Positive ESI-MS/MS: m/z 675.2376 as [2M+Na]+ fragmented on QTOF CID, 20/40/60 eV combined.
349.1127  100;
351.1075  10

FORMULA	C14H22N4OS2
FRAGMENTS	349.1127 C14H22N4NaOS2+
